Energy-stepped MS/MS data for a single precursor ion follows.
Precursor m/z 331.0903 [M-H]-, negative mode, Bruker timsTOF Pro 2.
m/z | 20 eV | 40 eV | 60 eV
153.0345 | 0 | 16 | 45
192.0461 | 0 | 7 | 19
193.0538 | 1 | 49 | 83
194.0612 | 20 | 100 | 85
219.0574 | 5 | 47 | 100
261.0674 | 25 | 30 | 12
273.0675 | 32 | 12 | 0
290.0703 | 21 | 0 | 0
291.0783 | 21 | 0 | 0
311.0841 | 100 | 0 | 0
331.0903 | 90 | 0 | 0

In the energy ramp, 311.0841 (C17H12FN2O3-) starts as the base peak and 219.0574 (C11H8FN2O2-) ends as it.
fragments: 311.0841 C17H12FN2O3-, 291.0783 C17H11N2O3-, 273.0675 C17H9N2O2-, 261.0674 C16H9N2O2-, 219.0574 C11H8FN2O2-, 194.0612 C13H8NO-, 193.0538 C13H7NO-
formula: C17H14F2N2O3
smiles: O=C(NCC(F)(F)CO)c1ccc2noc(-c3ccccc3)c2c1
